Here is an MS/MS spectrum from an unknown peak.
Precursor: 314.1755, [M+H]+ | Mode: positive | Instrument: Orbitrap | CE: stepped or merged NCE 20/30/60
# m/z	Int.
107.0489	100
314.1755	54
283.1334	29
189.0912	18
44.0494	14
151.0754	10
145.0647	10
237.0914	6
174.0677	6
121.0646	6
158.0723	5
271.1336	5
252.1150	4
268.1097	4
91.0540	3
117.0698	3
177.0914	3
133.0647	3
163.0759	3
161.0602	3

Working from [M+H]+: M = 314.1755 - 1.0073 = 313.1682 Da.
Mass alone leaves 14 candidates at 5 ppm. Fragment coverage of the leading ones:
C12H23N7OS -0.8 ppm, 96%
C19H23NO3 +1.4 ppm, 97%
C16H24FNO4 -2.3 ppm, 80%
C14H24ClN5O +4.1 ppm, 91%
C13H24N5O2P +4.7 ppm, 98%
Result: C19H23NO3 (+1.4 ppm, RDBE 9). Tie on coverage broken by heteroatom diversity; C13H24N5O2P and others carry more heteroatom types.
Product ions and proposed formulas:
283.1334 C18H19O3+, loss of methylamine (CH5N)
237.0914 C16H13O2+, loss of C3H11NO
189.0912 C12H13O2+, loss of C7H11NO
151.0754 C9H11O2+, loss of C10H13NO
145.0647 C10H9O+, loss of C9H15NO2
107.0489 C7H7O+, loss of C12H17NO2; hydroxybenzyl
44.0494 C2H6N+, loss of C17H18O3
Everything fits Armepavine, C19H23NO3, SMILES COc1cc2c(cc1OC)C(Cc1ccc(O)cc1)N(C)CC2.
What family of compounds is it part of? Benzylisoquinolines
Biological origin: Nelumbo nucifera, Berberis integerrima, Berberis turcomanica and others
